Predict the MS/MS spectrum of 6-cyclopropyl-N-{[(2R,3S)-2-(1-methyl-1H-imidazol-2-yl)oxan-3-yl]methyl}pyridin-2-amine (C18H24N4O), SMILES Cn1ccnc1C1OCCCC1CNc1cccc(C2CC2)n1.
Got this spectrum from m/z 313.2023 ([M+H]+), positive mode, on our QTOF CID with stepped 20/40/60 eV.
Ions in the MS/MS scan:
# peak_mz | Intensity %
83.061 | 3
91.055 | 10
95.061 | 5
96.068 | 3
107.061 | 8
111.056 | 4
117.058 | 8
118.066 | 10
120.069 | 3
121.077 | 9
122.084 | 10
133.077 | 4
134.084 | 2
147.092 | 34
149.108 | 9
167.119 | 100
179.118 | 13
313.203 | 64
CCS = 172.2
